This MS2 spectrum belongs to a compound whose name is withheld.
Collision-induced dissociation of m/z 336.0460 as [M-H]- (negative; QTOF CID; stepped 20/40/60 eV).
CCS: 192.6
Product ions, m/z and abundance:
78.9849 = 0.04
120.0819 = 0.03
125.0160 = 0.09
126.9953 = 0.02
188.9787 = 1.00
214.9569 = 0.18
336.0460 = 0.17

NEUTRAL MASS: 337.0539
PRECURSOR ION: C16H15ClNO3S-
FRAGMENTS: 214.9569 C8H4ClO3S-, 188.9787 C7H6ClO2S-, 78.9849 CH3O2S-
FORMULA: C16H16ClNO3S
RDBE: 9
GROUPS: amide; sulfone; benzene ring; aryl chloride
SMILES: CCc1ccc(NC(=O)CS(=O)(=O)c2ccc(Cl)cc2)cc1
